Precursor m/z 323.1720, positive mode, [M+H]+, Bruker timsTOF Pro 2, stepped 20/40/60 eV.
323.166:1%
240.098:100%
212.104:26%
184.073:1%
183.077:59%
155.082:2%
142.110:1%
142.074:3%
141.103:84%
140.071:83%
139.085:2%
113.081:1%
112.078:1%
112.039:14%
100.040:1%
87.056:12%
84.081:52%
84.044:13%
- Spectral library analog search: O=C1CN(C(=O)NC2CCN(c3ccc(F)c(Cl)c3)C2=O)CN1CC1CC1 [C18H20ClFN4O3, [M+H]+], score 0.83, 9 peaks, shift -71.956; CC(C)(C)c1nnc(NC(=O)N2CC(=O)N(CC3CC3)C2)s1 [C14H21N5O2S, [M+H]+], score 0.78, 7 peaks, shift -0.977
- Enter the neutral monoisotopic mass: 322.1641
- Possible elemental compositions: C15H22N4O4 (+1.9 ppm), C15H30O3S2 (+3.4 ppm), C10H22F4N4O3 (+6.0 ppm), C16H23FN4S (+6.1 ppm), C15H23ClN6 (-7.9 ppm); 26 CHNOPSFCl formulas within 10 ppm
- Identify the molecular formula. C15H22N4O4
- Major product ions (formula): 240.098 C10H14N3O4+, 141.103 C7H13N2O+, 140.071 C7H10NO2+
- What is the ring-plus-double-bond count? 7
- Top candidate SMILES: O=C1CN(C(=O)NCCCN2C(=O)CCC2=O)CN1CC1CC1
- Compound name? 3-(cyclopropylmethyl)-N-[3-(2,5-dioxopyrrolidin-1-yl)propyl]-4-oxoimidazolidine-1-carboxamide
